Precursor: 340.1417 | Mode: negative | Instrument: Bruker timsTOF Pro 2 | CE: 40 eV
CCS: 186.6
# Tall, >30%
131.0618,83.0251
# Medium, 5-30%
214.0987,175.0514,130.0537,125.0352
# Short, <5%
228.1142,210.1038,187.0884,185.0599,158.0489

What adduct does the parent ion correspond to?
[M-H]-
Suggest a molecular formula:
C17H19N5O3
Annotated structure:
Cc1cc(C(=O)N2CC(C)OC(c3nnc(C)o3)C2)c2n[nH]cc2c1
